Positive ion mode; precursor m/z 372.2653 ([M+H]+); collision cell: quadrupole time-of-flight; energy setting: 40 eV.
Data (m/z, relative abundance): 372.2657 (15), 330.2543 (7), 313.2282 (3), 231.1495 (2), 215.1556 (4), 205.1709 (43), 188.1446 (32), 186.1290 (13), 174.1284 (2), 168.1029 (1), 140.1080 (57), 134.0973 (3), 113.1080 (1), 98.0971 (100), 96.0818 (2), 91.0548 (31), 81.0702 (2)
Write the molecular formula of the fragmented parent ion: C22H34N3O2+
Which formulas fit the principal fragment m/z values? 330.2543 C20H32N3O+; 215.1556 C14H19N2+; 205.1709 C13H21N2+; 188.1446 C13H18N+; 186.1290 C13H16N+; 140.1080 C8H14NO+; 98.0971 C6H12N+; 91.0548 C7H7+
The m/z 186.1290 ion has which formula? C13H16N+
Anything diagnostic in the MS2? 91.0548 = benzyl/tropylium
Elemental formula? C22H33N3O2
Structure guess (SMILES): CC(=O)NC1(C(=O)NCC2CCCN(Cc3ccccc3)C2)CCCCC1
